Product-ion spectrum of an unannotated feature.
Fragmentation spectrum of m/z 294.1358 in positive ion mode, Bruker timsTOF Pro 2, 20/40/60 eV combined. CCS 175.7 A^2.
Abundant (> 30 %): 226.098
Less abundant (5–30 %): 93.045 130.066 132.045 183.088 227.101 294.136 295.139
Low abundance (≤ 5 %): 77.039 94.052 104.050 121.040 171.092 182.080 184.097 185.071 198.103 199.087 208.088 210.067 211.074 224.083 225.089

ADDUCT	[M+H]+
NEUTRAL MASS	293.1277
PRECURSOR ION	C16H16N5O+
FRAGMENTS	226.098 C13H12N3O+, 224.083 C13H10N3O+, 132.045 C8H6NO+, 93.045 C5H5N2+, 77.039 C6H5+
DIAGNOSTIC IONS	77.039 = phenyl
FORMULA	C16H15N5O
RDBE	12
SMILES	c1ccc(Cn2ccnc2)cc1NC(=O)c1cnc(C)cn1
